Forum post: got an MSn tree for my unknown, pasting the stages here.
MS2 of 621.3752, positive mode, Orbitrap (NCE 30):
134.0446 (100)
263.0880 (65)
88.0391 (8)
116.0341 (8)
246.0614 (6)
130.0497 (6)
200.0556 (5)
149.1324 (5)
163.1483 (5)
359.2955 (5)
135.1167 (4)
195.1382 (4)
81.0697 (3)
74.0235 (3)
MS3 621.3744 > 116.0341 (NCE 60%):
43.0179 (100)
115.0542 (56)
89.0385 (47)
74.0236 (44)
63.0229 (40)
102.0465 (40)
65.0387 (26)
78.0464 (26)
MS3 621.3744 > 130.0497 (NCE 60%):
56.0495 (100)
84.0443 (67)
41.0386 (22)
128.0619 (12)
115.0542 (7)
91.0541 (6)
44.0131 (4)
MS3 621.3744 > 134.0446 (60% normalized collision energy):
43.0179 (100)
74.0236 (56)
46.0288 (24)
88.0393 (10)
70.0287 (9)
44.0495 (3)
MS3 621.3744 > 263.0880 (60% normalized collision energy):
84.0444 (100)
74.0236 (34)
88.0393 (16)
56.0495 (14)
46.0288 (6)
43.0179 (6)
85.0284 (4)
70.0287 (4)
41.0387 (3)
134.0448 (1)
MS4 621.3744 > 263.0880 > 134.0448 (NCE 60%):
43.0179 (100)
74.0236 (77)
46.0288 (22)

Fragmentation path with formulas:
C33H53N2O9+ -(C29H47NO6)-> C4H6NO3+
C33H53N2O9+ -(C28H45NO6)-> C5H8NO3+
C33H53N2O9+ -(C29H45NO5)-> C4H8NO4+
C33H53N2O9+ -(C24H38O2)-> C9H15N2O7+ -(C5H7NO3)-> C4H8NO4+
How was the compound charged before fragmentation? [M+H]+. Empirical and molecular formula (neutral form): C33H52N2O9. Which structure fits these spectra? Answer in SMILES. CC(CCC(=O)O)C1CCC2C3CCC4CC(OC(=O)C(CC(=O)O)NC(=O)CCC(N)C(=O)O)CCC4(C)C3CCC12C. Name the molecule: GSTO-IN-2.
